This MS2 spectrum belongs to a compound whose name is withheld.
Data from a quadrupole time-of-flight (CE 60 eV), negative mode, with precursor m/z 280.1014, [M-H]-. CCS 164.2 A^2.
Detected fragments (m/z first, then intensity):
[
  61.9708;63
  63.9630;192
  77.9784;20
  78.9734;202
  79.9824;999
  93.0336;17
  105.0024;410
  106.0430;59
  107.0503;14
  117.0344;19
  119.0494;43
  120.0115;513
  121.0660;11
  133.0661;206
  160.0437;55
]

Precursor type [M-H]-; M(neutral) = 280.1014 + 1.0073 = 281.1087 Da.
Accurate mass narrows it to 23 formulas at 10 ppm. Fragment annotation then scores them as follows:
C14H19NO3S +0.4 ppm, 100%
C8H20N5O2PS +4.1 ppm, 99%
C7H16FN7O2S +5.9 ppm, 100%
Fragment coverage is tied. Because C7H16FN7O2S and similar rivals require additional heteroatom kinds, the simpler C14H19NO3S is chosen (+0.4 ppm; RDBE 6).
With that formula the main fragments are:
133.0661 C9H9O-, loss of C5H9NO2S
120.0115 C3H6NO2S-, loss of C11H12O
105.0024 C3H5O2S-, loss of C11H13NO
79.9824 H2NO2S-, loss of C14H16O
78.9734 HNO2S-, loss of C14H17O
63.9630 O2S-, loss of C14H18NO
61.9708 NOS-, loss of C14H18O2
Spectrum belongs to N-[1-(3-methyl-2,3-dihydro-1-benzofuran-2-yl)ethyl]cyclopropanesulfonamide (C14H19NO3S); structure given as CC(NS(=O)(=O)C1CC1)C1Oc2ccccc2C1C.
